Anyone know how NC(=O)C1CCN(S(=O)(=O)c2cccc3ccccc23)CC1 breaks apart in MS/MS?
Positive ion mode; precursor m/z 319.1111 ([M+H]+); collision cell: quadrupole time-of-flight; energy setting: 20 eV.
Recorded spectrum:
82.066 [3] <C5H8N+>
126.055 [3]
127.055 [7] <C10H7+>
191.016 [15] <C10H7O2S+>
220.043 [42] <C11H10NO2S+>
222.041 [4]
274.090 [100] <C15H16NO2S+>
276.089 [7]
302.085 [65] <C16H16NO3S+>
304.085 [6]
319.111 [11] <C16H19N2O3S+>
